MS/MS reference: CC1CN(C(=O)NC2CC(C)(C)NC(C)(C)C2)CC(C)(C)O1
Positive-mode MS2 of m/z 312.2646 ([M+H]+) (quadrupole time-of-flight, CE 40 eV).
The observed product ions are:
73.065 15 C4H9O+
81.070 18 C6H9+
84.045 14 C4H6NO+
112.113 21 C7H14N+
123.118 53 C9H15+
130.123 29 C7H16NO+
156.103 100 C8H14NO2+
239.176 31 C13H23N2O2+
CCS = 180.3
